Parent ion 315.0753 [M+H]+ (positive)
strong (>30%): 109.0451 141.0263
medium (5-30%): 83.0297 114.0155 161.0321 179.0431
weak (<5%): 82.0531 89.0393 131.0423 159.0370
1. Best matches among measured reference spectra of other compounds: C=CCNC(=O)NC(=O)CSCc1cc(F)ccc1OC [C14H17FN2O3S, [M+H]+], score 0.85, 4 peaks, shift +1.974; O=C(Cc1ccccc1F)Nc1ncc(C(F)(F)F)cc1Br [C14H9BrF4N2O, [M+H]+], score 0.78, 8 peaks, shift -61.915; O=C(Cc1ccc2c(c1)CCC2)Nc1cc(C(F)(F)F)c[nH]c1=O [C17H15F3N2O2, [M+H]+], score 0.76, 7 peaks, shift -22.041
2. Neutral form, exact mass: 314.0678
3. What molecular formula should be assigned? C14H10F4N2O2
4. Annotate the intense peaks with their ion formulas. 179.0431 C6H6F3N2O+; 141.0263 C6H3F2N2+; 109.0451 C7H6F+
5. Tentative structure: O=C(Cc1ccc(F)cc1)Nc1cc(C(F)(F)F)c[nH]c1=O
6. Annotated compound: 2-(4-fluorophenyl)-N-[2-oxo-5-(trifluoromethyl)-1,2-dihydropyridin-3-yl]acetamide
7. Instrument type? Bruker timsTOF Pro 2
8. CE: 60 eV
9. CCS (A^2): 165.2
